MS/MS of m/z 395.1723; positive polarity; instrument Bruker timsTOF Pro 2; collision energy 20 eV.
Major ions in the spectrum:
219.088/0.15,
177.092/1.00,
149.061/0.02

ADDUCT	[M+H]+
FORMULA	C21H22N4O4
SMILES	n1oc(CCC(=O)NC(CC)c2ccc3c(c2)OCCO3)nc1-c1ccccn1
